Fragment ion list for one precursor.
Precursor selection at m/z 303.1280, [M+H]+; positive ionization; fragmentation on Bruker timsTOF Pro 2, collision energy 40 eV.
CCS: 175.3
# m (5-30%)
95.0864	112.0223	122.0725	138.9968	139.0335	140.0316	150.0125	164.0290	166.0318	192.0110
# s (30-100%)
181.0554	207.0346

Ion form [M+H]+; neutral M computed as 303.1280 - 1.0073 = 302.1207.
Considering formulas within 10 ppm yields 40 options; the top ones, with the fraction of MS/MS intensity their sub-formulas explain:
C15H18N4OS +2.0 ppm, 98%
C14H20ClFN2O2 +3.3 ppm, 89%
C12H16F2N4O3 +5.5 ppm, 89%
C8H15FN10S +7.1 ppm, 95%
Second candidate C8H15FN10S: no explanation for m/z 192.0110. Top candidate C15H18N4OS: C7H4N4OS+.
The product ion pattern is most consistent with C15H18N4OS (mass error +2.0 ppm, RDBE 9).
Assign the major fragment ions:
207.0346 C8H7N4OS+, loss of C7H12
181.0554 C7H9N4S+, loss of C8H10O
164.0290 C7H6N3S+, loss of C8H13NO
139.0335 C6H7N2S+, loss of C9H12N2O
95.0864 C7H11+, loss of C8H8N4OS
Each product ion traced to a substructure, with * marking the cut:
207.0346 *C(=O)Nc1nc(-c2cnn(C)c2)cs1
181.0554 *Nc1nc(-c2cnn(C)c2)cs1
164.0290 *c1nc(-c2cnn(C)c2)cs1
95.0864 *CC1=CCCCC1
The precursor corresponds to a C15H18N4OS species with structure Cn1cc(-c2csc(NC(=O)CC3=CCCCC3)n2)cn1.
